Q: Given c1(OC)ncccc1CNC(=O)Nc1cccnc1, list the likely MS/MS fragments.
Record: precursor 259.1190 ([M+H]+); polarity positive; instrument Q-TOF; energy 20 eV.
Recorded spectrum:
259.119:36 "C13H15N4O2+"
139.087:26 "C7H11N2O+"
122.061:22 "C7H8NO+"
121.040:100 "C6H5N2O+"
95.061:15 "C5H7N2+"
92.050:2 "C6H6N+"
